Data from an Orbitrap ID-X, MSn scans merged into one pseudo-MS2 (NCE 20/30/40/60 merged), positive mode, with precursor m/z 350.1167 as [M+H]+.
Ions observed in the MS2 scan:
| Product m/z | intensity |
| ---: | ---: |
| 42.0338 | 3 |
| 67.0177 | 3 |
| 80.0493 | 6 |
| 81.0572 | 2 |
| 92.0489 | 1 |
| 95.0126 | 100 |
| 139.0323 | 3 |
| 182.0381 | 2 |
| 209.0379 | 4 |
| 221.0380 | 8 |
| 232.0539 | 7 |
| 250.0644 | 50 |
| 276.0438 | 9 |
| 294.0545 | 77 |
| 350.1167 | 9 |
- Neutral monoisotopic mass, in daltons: 349.1096
- Formulas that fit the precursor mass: C16H19N3O4S (-0.6 ppm), C9H25ClN5O3PS (-2.9 ppm), C13H20FN3O5S (-3.9 ppm), C8H18ClF2N7O4 (+5.0 ppm); 44 CHNOPSFCl formulas within 5 ppm
- What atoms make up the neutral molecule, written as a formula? C16H19N3O4S
- SMILES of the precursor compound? CC(C)(C)OC(=O)N1CCc2nc(NC(=O)c3ccoc3)sc2C1
